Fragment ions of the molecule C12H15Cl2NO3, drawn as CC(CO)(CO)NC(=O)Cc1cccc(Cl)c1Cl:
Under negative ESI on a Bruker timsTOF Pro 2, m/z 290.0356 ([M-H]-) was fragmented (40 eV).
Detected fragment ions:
100.0399, 24
158.9778, 100
183.9709, 2
184.9561, 11
